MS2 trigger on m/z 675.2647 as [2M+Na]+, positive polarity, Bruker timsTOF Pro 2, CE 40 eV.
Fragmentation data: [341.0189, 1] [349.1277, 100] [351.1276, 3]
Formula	C17H18N4O3
